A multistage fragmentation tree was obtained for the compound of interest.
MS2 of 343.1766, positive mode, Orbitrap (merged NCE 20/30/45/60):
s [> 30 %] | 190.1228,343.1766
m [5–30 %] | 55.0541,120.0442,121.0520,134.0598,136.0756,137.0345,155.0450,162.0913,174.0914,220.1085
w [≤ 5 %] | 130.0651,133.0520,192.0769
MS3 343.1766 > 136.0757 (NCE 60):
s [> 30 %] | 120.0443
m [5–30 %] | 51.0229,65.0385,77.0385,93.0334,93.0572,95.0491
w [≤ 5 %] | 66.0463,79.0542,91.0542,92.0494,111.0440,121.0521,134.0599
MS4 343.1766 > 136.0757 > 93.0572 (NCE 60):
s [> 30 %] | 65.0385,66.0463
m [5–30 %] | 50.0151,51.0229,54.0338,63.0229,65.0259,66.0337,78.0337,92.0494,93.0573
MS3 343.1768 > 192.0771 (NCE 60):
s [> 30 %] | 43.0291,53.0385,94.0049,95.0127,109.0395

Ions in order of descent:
C18H23N4O3+ -(C10H13N3O2)-> C8H10NO+ -(C2H3O)-> C6H7N+
C18H23N4O3+ -(C9H13NO)-> C9H10N3O2+
Adduct	[M+H]+
Formula	C18H22N4O3
Smiles	COc1ccccc1N1CCC(NC(=O)c2ccc(=O)n(C)n2)CC1
